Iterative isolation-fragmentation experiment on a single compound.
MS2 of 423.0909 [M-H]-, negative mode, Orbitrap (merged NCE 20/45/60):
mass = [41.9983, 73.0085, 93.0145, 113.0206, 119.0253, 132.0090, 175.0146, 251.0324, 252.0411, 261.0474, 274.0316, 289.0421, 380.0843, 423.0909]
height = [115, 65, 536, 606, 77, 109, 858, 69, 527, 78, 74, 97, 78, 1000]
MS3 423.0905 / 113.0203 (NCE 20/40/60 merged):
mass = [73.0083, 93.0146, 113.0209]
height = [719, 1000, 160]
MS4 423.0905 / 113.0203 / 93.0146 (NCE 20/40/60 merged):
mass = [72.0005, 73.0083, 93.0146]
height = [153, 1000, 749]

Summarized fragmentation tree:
C21H13F2N4O4-, minus C15H10N4O4 gives C6H3F2-, minus FH gives C6H2F-
Molecular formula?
C21H14F2N4O4
SMILES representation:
COc1ccc(-c2noc(-c3ccc(NC(=O)c4cc(F)cc(F)c4)cc3O)n2)cn1
